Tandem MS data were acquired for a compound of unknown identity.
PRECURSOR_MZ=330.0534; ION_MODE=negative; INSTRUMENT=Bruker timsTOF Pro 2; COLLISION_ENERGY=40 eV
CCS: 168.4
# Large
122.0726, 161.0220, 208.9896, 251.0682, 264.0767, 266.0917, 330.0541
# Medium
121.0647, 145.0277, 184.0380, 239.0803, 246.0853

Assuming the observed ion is [M-H]-, M is 330.0534 + 1.0073 = 331.0607 Da.
Formula: C13H12F3N3O2S, +1.3 ppm, RDBE 8 (one of 83 candidates at 10 ppm).
Fragment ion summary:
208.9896 C7H4F3O2S-, loss of C6H7N3
145.0277 C7H4F3-, loss of C6H7N3O2S
122.0726 C6H8N3-, loss of C7H3F3O2S
Cleavage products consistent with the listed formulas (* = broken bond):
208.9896 *S(=O)(=O)c1cccc(C(F)(F)F)c1
145.0277 *c1cccc(C(F)(F)F)c1
122.0726 *Nc1cnc(CC)nc1
Candidate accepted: CCc1ncc(NS(=O)(=O)c2cccc(C(F)(F)F)c2)cn1, C13H12F3N3O2S.
